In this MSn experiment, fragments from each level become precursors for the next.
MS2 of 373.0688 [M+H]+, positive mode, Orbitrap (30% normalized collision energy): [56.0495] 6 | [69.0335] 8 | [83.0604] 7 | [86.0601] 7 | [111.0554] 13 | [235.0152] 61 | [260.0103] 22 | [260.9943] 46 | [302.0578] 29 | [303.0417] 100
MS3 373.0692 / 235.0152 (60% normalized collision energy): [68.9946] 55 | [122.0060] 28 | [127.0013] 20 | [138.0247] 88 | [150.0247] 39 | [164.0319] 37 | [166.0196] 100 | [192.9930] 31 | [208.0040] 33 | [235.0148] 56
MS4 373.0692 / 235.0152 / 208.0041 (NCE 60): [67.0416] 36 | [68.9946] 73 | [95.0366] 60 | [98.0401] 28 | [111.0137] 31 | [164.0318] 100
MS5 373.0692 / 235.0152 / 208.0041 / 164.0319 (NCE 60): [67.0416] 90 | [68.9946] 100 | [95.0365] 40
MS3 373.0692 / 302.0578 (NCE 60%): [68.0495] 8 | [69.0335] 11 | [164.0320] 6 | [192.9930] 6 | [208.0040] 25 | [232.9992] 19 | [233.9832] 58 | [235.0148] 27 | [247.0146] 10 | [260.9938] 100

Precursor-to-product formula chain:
C13H12F3N6O2S+, minus C5H6N4O gives C8H6F3N2OS+, minus CHN gives C7H5F3NOS+, minus CS gives C6H5F3NO+
Elemental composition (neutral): C13H11F3N6O2S. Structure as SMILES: O=C(CCCn1cnnn1)Nc1nc2ccc(OC(F)(F)F)cc2s1.
